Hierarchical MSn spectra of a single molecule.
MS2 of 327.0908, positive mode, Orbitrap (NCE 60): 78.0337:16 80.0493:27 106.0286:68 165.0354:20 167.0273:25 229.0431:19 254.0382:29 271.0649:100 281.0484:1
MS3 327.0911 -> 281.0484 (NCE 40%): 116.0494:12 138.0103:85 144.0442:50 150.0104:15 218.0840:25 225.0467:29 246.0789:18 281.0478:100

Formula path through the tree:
C16H15N4O2S+ -(C2H6O)-> C14H9N4OS+
{"adduct": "[M+H]+", "formula": "C16H14N4O2S", "smiles": "CCC(=O)Nc1nc2ccc(NC(=O)c3cccnc3)cc2s1"}
